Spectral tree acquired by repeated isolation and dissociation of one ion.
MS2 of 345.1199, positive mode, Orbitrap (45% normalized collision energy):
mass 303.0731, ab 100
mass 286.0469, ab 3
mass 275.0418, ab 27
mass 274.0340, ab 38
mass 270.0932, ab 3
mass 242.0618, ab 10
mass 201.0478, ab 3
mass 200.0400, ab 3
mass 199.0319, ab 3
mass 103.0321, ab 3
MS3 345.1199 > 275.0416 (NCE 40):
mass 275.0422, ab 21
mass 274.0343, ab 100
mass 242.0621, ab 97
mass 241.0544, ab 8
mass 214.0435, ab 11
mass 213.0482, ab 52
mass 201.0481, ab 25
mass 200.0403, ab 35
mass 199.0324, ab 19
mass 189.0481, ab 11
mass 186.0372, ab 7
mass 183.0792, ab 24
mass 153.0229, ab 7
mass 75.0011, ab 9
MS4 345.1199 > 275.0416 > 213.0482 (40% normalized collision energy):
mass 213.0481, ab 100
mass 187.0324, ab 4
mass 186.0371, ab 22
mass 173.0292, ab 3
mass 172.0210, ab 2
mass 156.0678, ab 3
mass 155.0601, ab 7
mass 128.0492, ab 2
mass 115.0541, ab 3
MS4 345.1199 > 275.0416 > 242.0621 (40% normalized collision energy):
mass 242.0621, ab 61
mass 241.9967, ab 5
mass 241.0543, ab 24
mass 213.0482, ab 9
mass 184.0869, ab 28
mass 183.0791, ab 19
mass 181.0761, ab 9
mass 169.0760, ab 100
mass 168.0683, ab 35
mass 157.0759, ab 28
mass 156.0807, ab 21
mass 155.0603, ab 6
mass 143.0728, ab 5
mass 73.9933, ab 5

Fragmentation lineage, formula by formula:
C17H21N4S2+ -(C5H10)-> C12H11N4S2+ -(H2N2S)-> C12H9N2S+
C17H21N4S2+ -(C5H10)-> C12H11N4S2+ -(HS)-> C12H10N4S+
adduct	[M+H]+
formula	C17H20N4S2
smiles	CCn1c(SC(C)C)nnc1-c1cc(-c2ccccc2)sc1N
